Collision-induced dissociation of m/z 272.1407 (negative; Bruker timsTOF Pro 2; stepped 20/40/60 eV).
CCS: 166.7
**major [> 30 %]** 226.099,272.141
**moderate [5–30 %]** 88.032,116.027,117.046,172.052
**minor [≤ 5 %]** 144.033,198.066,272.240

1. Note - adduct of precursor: [M-H]-
2. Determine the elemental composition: C15H19N3O2
3. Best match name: 3-(3-ethoxypiperidine-1-carbonyl)-1H-indazole
4. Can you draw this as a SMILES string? CCOC1CCCN(C(=O)c2n[nH]c3ccccc23)C1
